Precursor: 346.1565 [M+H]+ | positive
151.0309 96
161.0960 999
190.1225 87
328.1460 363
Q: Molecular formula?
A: C20H24ClNO2
Q: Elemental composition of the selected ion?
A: C20H25ClNO2+
Q: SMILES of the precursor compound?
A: CC(C)(C)c1ccc(C(=O)NCCC(O)c2cccc(Cl)c2)cc1
Q: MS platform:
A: Orbitrap ID-X
Q: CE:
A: NCE 20
